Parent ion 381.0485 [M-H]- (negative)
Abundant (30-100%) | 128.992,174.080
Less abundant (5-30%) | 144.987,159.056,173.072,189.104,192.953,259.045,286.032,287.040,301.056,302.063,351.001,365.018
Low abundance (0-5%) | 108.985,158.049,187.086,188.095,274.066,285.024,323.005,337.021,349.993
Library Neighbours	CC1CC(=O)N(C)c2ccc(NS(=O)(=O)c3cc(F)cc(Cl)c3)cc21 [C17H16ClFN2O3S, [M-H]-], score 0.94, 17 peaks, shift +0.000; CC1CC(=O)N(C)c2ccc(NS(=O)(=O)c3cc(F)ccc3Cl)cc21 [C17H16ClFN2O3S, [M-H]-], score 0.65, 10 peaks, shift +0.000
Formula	C17H16ClFN2O3S
Groups	lactam, aniline nitrogen, sulfonamide, benzene ring, aryl fluoride, aryl chloride
Smiles	CC1CC(=O)N(C)c2ccc(NS(=O)(=O)c3ccc(Cl)c(F)c3)cc21
Instrument	Bruker timsTOF Pro 2
Collision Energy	60 eV
Ccs	186.6
